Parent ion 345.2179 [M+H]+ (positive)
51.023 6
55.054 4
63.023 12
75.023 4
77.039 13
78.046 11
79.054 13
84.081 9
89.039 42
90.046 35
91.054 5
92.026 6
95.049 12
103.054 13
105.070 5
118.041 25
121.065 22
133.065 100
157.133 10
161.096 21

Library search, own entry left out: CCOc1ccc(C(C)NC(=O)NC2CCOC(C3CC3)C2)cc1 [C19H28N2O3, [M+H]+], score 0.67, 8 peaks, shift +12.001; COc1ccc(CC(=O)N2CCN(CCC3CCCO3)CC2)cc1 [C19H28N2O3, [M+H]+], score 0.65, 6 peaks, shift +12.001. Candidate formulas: C17H29FN2O4 (-1.5 ppm), C20H28N2O3 (+1.8 ppm), C18H30F2N2S (+2.5 ppm), C18H33O4P (-3.0 ppm), C15H29ClN6O (+4.3 ppm); 16 CHNOPSFCl formulas within 5 ppm. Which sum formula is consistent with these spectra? C20H28N2O3. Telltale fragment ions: 77.039 = phenyl. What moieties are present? amide; methoxy; benzene ring; piperidine. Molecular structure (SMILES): COc1ccc(C2(C(=O)N3CCC(N(C)C(C)=O)CC3)CCC2)cc1. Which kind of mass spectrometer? Orbitrap ID-X, MSn scans merged into one pseudo-MS2. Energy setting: stepped or merged NCE 20/30/40/60.
